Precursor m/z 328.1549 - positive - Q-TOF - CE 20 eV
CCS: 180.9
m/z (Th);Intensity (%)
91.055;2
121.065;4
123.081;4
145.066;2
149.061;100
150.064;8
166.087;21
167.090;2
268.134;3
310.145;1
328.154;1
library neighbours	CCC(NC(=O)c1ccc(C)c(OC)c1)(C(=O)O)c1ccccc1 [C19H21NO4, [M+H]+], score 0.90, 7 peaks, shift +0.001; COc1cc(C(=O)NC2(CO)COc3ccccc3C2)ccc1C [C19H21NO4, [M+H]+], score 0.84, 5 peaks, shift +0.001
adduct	[M+H]+
candidate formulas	C12H21N7O2S (-0.4 ppm), C19H21NO4 (+1.7 ppm), C9H20ClF2N9 (-6.7 ppm), C9H23Cl2N9 (+7.0 ppm); 39 CHNOPSFCl formulas within 10 ppm
formula	C19H21NO4
precursor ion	C19H22NO4+
fragments	268.134 C17H18NO2+, 166.087 C9H12NO2+, 149.061 C9H9O2+, 123.081 C8H11O+, 121.065 C8H9O+
smiles	COc1cccc(C(=O)NC(CC(=O)O)c2cccc(C)c2)c1C
